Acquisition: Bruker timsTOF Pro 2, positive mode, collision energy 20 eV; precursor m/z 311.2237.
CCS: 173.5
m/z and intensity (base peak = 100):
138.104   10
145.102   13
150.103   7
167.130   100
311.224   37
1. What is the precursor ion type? [M+H]+
2. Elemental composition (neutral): C19H26N4
3. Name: N-({5H,6H,7H,8H,9H-[1,2,4]triazolo[4,3-a]azepin-3-yl}methyl)-6,7,8,9-tetrahydro-5H-benzo[7]annulen-5-amine
4. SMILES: C1CCCC(NCc2nnc3n2CCCCC3)c2ccccc21
